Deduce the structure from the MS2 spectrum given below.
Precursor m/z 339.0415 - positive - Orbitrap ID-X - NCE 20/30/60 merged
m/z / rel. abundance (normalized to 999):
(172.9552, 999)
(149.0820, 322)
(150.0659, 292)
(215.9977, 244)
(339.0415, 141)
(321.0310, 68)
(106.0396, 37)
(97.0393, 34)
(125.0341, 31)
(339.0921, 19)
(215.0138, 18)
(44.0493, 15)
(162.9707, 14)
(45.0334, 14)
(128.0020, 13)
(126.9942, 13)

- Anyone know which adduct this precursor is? [M+H]+
- Determine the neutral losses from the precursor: H2O (water) to 321.0310
- Which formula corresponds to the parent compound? C14H12Cl2N4O2
- What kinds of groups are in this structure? amide, benzene ring, aryl chloride
- Identify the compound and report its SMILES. O=C(NCCNC(=O)c1ccc(Cl)cc1Cl)c1cnccn1
